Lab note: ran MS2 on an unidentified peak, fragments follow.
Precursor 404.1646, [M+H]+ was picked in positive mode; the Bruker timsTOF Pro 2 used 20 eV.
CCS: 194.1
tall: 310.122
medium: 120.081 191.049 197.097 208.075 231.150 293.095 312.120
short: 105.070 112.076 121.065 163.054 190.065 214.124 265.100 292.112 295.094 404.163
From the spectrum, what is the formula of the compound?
C20H25N3O4S
Note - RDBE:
10
Report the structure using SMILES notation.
O=S(N)(=O)N1CCC(C(=O)NCc2ccccc2COc2ccccc2)CC1
What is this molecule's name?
N-{[2-(phenoxymethyl)phenyl]methyl}-1-sulfamoylpiperidine-4-carboxamide
